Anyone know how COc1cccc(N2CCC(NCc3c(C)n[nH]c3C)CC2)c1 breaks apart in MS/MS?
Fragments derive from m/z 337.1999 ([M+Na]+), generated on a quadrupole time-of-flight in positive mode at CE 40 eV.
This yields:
105.070 197
153.090 77
179.063 88
185.107 999
228.114 125
243.018 96
Collision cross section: 175.5
